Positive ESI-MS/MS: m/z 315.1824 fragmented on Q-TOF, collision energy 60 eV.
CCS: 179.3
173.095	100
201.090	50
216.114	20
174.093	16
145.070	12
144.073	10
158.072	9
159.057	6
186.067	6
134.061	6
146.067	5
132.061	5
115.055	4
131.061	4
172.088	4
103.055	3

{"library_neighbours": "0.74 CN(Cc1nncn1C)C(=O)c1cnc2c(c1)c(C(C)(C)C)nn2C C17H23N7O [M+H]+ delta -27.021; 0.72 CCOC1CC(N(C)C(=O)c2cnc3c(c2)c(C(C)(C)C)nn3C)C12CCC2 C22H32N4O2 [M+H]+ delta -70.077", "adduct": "[M+H]+", "formula": "C17H22N4O2", "fragments": "216.114 C12H14N3O+; 186.067 C10H8N3O+; 172.088 C10H10N3+; 159.057 C9H7N2O+; 158.072 C9H8N3+; 131.061 C8H7N2+", "smiles": "COc1ccc(-c2cc(N(C)CC(=O)N(C)C3CC3)n[nH]2)cc1"}
